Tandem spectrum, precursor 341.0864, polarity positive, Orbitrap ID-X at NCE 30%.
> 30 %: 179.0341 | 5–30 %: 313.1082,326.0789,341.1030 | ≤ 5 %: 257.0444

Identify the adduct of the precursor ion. [M+H]+. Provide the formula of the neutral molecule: C15H16O9.
